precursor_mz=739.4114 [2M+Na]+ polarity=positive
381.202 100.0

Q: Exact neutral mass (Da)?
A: 358.2117
Q: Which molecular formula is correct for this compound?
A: C18H26N6O2
Q: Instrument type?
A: Bruker timsTOF Pro 2
Q: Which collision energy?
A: 40 eV
Q: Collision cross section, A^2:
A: 273.7
